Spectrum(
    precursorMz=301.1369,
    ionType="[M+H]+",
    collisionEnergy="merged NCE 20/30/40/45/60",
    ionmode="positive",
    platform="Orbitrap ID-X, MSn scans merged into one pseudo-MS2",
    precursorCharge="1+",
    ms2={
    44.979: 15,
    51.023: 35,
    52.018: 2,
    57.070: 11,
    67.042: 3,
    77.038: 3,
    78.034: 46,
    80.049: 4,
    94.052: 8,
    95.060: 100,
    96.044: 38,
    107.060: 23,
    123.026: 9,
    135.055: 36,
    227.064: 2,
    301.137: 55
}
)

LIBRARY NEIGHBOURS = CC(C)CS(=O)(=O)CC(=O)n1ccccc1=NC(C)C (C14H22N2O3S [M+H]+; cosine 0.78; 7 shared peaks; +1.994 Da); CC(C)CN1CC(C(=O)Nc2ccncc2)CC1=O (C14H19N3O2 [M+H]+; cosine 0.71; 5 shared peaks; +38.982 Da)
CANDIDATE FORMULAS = C17H20N2OS (0.0 ppm), C7H18F2N8OS (+1.3 ppm), C9H24N4O3S2 (+2.1 ppm); 15 CHNOPSFCl formulas within 5 ppm
FORMULA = C17H20N2OS
FRAGMENTS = 135.055 C7H7N2O+, 95.060 C5H7N2+, 78.034 C5H4N+
DIAGNOSTIC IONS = 77.038 = phenyl, 57.070 = butyl cation
SMILES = CC(C)(C)c1ccc(SCC(=O)Nc2ccccn2)cc1
